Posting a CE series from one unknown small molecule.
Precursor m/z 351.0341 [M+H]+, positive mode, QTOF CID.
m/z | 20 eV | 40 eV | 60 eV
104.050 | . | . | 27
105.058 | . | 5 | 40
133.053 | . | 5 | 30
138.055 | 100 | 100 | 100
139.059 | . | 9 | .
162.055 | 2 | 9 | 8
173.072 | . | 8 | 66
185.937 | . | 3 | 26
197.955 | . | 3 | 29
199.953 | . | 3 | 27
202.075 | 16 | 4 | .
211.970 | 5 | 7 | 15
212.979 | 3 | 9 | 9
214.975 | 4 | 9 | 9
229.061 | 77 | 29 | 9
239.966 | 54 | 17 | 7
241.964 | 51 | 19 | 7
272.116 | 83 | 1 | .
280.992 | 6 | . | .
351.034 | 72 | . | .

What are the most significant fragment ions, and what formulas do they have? 272.116 C15H16N2O3+; 239.966 C9H7BrNO2+; 229.061 C12H9N2O3+; 211.970 C8H7BrNO+; 202.075 C11H10N2O2+; 197.955 C7H5BrNO+; 138.055 C7H8NO2+; 133.053 C8H7NO+. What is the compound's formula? C15H15BrN2O3. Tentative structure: CC(C)c1cc(C(=O)N2CCOc3c(Br)cccc32)no1.
